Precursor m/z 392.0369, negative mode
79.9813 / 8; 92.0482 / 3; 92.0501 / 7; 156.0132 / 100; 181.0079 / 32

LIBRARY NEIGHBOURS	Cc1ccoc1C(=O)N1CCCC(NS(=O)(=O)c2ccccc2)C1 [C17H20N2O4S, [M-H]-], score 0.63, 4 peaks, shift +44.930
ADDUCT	[M+HCOO]-
NEUTRAL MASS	347.0398
FORMULA	C15H13N3O3S2
PRECURSOR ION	C16H14N3O5S2-
SMILES	c1ccccc1S(=O)(=O)N(CC(N)=O)c1nc2ccccc2s1
NAME	2-[N-(1,3-benzothiazol-2-yl)benzenesulfonamido]acetamide
INSTRUMENT	Bruker timsTOF Pro 2
COLLISION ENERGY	40 eV
CCS	186.6
